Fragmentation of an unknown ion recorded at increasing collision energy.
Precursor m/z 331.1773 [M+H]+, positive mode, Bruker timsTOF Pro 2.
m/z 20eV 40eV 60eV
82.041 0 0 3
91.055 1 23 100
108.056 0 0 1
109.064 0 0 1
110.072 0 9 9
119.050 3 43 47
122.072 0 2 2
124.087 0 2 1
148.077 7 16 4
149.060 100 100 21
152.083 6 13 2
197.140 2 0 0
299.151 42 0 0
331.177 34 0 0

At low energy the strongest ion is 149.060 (C9H9O2+), but at high energy 91.055 (C7H7+) outgrows it.
FRAGMENTS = 299.151 C16H19N4O2+; 152.083 C7H10N3O+; 149.060 C9H9O2+; 148.077 C9H10NO+; 119.050 C8H7O+; 91.055 C7H7+
FORMULA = C17H22N4O3
SMILES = COCc1ccccc1C(=O)N(C)CC1OCCC1c1ncn[nH]1
NAME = 2-(methoxymethyl)-N-methyl-N-{[(2S,3S)-3-(1H-1,2,4-triazol-5-yl)oxolan-2-yl]methyl}benzamide
